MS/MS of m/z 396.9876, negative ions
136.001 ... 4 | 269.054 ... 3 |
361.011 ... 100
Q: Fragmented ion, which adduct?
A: [M+Cl]-
Q: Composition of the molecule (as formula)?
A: C13H9F3N2O5S
Q: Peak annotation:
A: 361.011 C13H8F3N2O5S-, 136.001 C4HF3NO-
Q: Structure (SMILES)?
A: O=S(=O)(NCc1ccco1)c1ccc(-c2cc(C(F)(F)F)on2)o1
Q: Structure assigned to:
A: N-[(FURAN-2-YL)METHYL]-5-[5-(TRIFLUOROMETHYL)-1,2-OXAZOL-3-YL]FURAN-2-SULFONAMIDE
Q: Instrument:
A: Orbitrap ID-X
Q: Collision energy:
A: 15% (normalized)
